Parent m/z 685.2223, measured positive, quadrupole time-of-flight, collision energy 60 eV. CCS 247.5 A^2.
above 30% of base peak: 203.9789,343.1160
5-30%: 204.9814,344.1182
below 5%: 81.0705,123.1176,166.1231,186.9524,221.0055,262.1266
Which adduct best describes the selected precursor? [2M+H]+
What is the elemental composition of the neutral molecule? C15H22N2O3S2
Give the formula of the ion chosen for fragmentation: C30H45N4O6S4+
Fragment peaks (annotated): 203.9789 C6H6NO3S2+
Predicted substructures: amide, sulfonamide, piperidine, thiophene
Which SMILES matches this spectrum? Cc1cc(S(N)(=O)=O)sc1C(=O)N1CCCC2CCCCC21
